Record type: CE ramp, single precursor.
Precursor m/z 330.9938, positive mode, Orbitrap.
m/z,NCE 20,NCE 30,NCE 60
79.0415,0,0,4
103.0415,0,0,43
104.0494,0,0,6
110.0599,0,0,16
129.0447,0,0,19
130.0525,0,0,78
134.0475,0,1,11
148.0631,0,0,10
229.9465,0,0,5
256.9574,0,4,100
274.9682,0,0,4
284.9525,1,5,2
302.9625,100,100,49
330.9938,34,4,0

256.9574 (C8H6IN2+) becomes the base peak at high energy, while 302.9625 (C9H8IN2O2+) holds that role at low energy.
ADDUCT: [M+H]+
FORMULA: C11H11IN2O2
SMILES: CCOC(=O)c1nc2cc(C)ccn2c1I
